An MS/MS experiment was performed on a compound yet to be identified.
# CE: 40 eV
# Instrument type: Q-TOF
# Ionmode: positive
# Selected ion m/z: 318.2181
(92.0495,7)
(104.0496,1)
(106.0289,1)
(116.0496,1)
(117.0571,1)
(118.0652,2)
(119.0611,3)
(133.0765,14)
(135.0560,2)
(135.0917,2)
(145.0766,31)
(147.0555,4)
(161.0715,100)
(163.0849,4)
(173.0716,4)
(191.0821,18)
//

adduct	[M+H]+
formula	C18H27N3O2
smiles	CC1CCC(N(C)C(=O)c2cccnc2N2CCOCC2)CC1
